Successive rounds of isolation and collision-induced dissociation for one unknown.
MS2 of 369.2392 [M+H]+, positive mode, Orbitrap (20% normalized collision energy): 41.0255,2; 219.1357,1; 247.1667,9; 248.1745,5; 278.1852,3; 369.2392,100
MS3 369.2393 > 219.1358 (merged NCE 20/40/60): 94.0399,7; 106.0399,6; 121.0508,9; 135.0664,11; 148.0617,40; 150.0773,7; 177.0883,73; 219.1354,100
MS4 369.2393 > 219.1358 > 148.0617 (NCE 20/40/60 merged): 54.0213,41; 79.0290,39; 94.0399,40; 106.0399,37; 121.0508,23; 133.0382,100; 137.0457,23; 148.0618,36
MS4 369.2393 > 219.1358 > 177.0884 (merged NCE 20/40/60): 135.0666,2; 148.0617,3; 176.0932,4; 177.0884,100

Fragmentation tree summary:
C20H29N6O+ -(C10H14O)-> C10H15N6+ -(C3H6)-> C7H9N6+
1. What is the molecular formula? C20H28N6O
2. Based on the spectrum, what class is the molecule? Imidazopyrimidines / Purines and purine derivatives
3. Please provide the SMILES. CCC(CO)Nc1nc(N(C)Cc2ccccc2)c2ncn(C(C)C)c2n1
4. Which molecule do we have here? Aftin-4
